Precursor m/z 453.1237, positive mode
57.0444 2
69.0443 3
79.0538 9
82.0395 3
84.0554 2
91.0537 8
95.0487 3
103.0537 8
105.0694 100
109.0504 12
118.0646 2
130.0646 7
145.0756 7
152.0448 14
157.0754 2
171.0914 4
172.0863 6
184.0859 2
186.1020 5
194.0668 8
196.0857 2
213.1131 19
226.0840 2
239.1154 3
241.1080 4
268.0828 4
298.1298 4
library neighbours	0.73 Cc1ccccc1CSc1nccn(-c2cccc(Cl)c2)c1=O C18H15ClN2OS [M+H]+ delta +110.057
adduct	[M+H]+
candidate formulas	C22H18ClFN6O2 (+0.1 ppm), C30H16N2O3 (+0.7 ppm), C25H19F3N2OS (-1.3 ppm), C12H18F6N8O2S (-3.0 ppm), C10H20F4N10O2S2 (+3.5 ppm); 164 CHNOPSFCl formulas within 5 ppm
formula	C22H18ClFN6O2
fragments	105.0694 C8H9+, 103.0537 C8H7+, 91.0537 C7H7+, 79.0538 C6H7+
diagnostic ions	91.0537 = benzyl/tropylium
smiles	Cn1c(=O)c2c(n(C)c1=O)n1c(-c3c(F)cccc3Cl)nnc1n2CCc1ccccc1
instrument	Orbitrap ID-X
collision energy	60% (normalized)
